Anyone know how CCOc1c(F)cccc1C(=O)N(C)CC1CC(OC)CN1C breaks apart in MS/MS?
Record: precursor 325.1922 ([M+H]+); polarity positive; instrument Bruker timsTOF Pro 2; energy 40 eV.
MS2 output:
```text
139.020; 999
128.108; 812
139.056; 458
96.081; 400
167.051; 283
94.066; 105
149.041; 98
81.058; 51
82.066; 40
83.030; 38
111.062; 33
91.055; 32
111.025; 28
114.092; 26
109.046; 26
100.076; 23
```
Collision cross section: 172.3
